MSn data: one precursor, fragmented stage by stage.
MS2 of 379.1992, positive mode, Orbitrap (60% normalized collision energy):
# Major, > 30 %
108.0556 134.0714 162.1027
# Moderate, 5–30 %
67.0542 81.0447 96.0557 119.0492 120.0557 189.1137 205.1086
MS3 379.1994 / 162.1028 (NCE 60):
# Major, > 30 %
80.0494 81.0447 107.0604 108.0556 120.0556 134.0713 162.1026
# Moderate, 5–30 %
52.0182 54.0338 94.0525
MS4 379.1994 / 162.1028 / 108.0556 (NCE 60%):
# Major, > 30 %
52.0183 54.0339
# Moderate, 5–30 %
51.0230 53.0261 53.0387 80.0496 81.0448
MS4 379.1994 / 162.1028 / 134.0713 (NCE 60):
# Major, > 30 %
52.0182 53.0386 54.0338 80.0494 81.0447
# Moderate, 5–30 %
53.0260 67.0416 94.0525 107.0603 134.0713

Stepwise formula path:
C19H23N8O+, minus C10H11N5O gives C9H12N3+, minus C4H6 gives C5H6N3+
C19H23N8O+, minus C10H11N5O gives C9H12N3+, minus C2H4 gives C7H8N3+
What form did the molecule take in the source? [M+H]+
From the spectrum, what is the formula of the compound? C19H22N8O
Give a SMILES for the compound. C1(NC(=O)Cn2nnc(-c3ccc(C)cc3)n2)CCCN(c2cccnn2)C1
